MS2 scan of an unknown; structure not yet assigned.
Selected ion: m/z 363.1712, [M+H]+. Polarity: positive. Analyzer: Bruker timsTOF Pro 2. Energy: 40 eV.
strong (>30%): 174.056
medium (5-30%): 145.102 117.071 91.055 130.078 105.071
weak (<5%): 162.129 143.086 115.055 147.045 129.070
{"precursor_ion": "C22H23N2O3+", "formula": "C22H22N2O3", "smiles": "O=C1c2cc(C)ccc2C(=O)N1CC(=O)N1CCC(c2ccccc2)C1C", "name": "5-methyl-2-[2-(2-methyl-3-phenylpyrrolidin-1-yl)-2-oxoethyl]-2,3-dihydro-1H-isoindole-1,3-dione"}
